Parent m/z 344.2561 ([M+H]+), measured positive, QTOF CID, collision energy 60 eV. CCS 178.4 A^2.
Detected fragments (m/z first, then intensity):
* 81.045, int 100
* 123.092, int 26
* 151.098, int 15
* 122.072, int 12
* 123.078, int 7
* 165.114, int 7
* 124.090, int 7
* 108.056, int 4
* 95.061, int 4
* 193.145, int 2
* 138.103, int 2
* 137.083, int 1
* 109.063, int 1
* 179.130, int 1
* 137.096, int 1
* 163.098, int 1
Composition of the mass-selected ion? C18H30N7+
What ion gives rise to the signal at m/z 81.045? C4H5N2+
What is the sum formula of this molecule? C18H29N7
Double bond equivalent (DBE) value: 8
Does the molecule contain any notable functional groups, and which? tertiary amine; aniline nitrogen; pyrazole; pyrimidine
Top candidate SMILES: C(c1cnn(CCC)c1)N1CCCN(c2ccnc(N(C)C)n2)CC1
